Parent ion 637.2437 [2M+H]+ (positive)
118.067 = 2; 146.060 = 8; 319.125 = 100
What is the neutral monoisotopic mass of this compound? 318.1180
Suggest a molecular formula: C17H16F2N2O2
Report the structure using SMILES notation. O=C(NCCc1c(F)cc(O)cc1F)C1CC1c1cccnc1
Instrument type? Bruker timsTOF Pro 2
CE: stepped 20/40/60 eV
Collision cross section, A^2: 225.5
